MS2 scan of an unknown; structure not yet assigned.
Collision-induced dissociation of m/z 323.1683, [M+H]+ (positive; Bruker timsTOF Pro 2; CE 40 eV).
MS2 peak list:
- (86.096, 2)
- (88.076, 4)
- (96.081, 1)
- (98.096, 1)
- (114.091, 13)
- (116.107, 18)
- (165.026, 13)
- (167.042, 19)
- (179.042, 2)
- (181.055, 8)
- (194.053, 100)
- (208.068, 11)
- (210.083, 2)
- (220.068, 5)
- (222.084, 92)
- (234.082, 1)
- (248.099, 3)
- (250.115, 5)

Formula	C16H20F2N4O
Smiles	CC(CO)N1CCCN(c2cnc3cc(F)c(F)cc3n2)CC1
